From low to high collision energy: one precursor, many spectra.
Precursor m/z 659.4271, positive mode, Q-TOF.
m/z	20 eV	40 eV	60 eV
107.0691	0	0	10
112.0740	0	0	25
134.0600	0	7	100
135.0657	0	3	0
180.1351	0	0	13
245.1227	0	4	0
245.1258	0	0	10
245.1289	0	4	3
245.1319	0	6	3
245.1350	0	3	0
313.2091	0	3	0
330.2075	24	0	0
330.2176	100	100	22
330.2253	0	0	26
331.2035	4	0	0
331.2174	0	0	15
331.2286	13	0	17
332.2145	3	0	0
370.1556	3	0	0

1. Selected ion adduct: [2M+H]+
2. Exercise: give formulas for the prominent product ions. 330.2176 C19H28N3O2+
3. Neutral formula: C19H27N3O2
4. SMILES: C(=O)(NC1CCC(C(=O)N2CCCCC2)C1)C(C)c1cccnc1
